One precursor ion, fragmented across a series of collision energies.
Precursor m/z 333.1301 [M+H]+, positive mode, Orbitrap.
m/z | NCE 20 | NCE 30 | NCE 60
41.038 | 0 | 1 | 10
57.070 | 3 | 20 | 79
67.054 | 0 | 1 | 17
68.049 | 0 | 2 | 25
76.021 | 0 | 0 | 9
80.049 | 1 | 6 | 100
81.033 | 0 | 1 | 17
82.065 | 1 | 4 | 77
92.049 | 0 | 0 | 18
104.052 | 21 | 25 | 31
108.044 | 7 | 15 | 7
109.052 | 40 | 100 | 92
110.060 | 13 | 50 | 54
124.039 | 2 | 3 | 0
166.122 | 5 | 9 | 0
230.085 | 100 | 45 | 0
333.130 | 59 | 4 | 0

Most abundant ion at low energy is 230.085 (C10H16NO3S+); at high energy it is 80.049 (C5H6N+).
What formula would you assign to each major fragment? 230.085 C10H16NO3S+; 110.060 C6H8NO+; 109.052 C6H7NO+; 108.044 C6H6NO+; 104.052 C4H10NS+; 92.049 C6H6N+; 82.065 C5H8N+; 81.033 C5H5O+
Neutral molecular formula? C14H24N2O3S2
SMILES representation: CC(C)CS(=O)(=O)NCC(c1ccoc1)N1CCSCC1
